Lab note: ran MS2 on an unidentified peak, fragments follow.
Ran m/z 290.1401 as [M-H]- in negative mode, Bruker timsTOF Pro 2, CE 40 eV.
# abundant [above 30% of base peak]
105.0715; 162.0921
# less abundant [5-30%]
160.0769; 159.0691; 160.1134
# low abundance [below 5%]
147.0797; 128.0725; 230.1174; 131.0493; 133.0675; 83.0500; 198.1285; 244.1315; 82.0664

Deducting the [M-H]- adduct from the precursor gives 290.1401 + 1.0073 = 291.1474 Da.
Accurate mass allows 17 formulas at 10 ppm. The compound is C16H21NO4 (+1.1 ppm, 7 rings plus double bonds).
Going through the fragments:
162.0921 C10H12NO-, loss of C6H8O3
160.1134 C11H14N-, loss of C5H6O4
160.0769 C10H10NO-, loss of C6H10O3
159.0691 C10H9NO-, loss of C6H11O3
128.0725 C6H10NO2-, loss of C10H10O2
105.0715 C8H9-, loss of C8H11NO4
Each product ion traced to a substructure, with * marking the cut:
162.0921 *CN(*)C(=O)c1cc(C)ccc1C
160.0769 *CN(*)C(=O)c1cc(C)ccc1C
159.0691 *CN(*)C(=O)c1cc(C)ccc1C
128.0725 *C(=O)N(*)C1CCOCC1
Everything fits Cc1ccc(C)c(C(=O)N(CC(=O)O)C2CCOCC2)c1, a C16H21NO4 molecule.
